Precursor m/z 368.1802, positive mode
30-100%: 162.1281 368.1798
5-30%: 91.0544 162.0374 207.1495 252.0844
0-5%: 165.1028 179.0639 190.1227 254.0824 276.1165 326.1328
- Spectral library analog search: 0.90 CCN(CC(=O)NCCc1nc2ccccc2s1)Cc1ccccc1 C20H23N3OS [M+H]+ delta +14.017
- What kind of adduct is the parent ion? [M+H]+
- Monoisotopic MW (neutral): 367.1718
- Identify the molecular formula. C21H25N3OS
- Fragment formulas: 326.1328 C18H20N3OS+; 207.1495 C12H19N2O+; 162.1281 C11H16N+; 162.0374 C9H8NS+; 91.0544 C7H7+
- Which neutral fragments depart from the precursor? C3H6 (propene) to 326.1328
- Hallmark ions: 91.0544 = benzyl/tropylium
- Deduced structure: CC(C)N(CC(=O)NCCc1nc2ccccc2s1)Cc1ccccc1
- Instrument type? Bruker timsTOF Pro 2
- Which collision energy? 20 eV
- Collision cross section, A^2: 190.7
